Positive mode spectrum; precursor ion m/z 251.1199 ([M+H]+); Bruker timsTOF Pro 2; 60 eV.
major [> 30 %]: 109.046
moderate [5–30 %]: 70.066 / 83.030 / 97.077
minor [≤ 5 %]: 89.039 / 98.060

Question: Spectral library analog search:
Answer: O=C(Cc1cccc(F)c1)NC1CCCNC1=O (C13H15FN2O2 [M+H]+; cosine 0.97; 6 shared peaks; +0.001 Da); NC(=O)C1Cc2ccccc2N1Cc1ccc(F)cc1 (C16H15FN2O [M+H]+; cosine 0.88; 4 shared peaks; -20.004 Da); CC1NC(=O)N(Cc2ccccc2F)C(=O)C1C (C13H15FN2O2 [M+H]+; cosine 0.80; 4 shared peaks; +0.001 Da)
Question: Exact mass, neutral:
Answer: 250.1118
Question: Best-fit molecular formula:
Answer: C13H15FN2O2
Question: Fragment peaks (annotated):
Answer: 109.046 C7H6F+, 97.077 C5H9N2+, 70.066 C4H8N+
Question: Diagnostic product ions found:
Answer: 109.046 = fluorobenzyl
Question: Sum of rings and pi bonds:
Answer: 7
Question: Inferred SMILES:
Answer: O=C(Cc1ccccc1F)NC1CCCNC1=O
